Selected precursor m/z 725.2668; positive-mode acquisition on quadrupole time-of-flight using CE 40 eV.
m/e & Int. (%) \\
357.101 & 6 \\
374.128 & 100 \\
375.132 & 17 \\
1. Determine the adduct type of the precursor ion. [2M+Na]+
2. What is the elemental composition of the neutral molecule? C20H18FN3O2
3. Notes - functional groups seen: amide; benzene ring; pyrazole; aryl fluoride
4. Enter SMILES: c1(COc2cccc(F)c2C(N)=O)nn(-c2ccccc2)c2c1CCC2
